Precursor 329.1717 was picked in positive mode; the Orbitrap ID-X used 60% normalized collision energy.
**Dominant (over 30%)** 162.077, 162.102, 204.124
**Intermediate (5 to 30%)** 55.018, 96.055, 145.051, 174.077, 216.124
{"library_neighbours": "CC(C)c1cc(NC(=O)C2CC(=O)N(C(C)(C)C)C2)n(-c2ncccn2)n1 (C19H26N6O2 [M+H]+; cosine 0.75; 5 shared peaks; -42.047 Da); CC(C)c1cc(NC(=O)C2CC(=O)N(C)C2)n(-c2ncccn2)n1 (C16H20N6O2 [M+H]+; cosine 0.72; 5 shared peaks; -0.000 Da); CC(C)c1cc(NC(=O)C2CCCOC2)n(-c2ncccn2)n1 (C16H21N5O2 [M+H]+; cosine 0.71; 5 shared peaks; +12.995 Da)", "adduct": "[M+H]+", "candidate_formulas": "C16H20N6O2 (-1.1 ppm), C13H29O7P (-2.0 ppm), C11H23F3N6S (-3.9 ppm), C10H26Cl2N8 (-4.0 ppm); 19 CHNOPSFCl formulas within 5 ppm", "formula": "C16H20N6O2", "smiles": "CC(=O)N1CC(C(=O)Nc2cc(C(C)C)nn2-c2ncccn2)C1"}
